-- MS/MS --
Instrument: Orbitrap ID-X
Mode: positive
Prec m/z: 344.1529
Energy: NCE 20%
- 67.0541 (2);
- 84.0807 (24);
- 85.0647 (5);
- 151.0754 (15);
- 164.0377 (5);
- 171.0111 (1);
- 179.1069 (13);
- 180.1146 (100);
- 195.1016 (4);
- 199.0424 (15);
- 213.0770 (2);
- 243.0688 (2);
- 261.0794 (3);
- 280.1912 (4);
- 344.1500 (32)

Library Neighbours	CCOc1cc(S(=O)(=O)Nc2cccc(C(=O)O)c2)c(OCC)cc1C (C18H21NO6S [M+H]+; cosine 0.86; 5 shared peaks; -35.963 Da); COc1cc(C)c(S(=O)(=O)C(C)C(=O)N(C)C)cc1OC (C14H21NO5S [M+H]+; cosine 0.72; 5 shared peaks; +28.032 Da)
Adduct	[M+H]+
Neutral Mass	343.1453
Candidate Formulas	C11H24Cl2FN7 (+0.6 ppm), C16H25NO5S (+0.8 ppm), C10H26N5O4PS (+3.8 ppm), C18H27Cl2NO (-3.9 ppm); 24 CHNOPSFCl formulas within 5 ppm
Formula	C16H25NO5S
Fragments	199.0424 C9H11O3S+; 180.1146 C11H16O2+; 84.0807 C5H10N+
Smiles	CCOc1cc(S(=O)(=O)NCC2CCCO2)c(OCC)cc1C
Name	2,5-diethoxy-4-methyl-N-[(oxolan-2-yl)methyl]benzene-1-sulfonamide
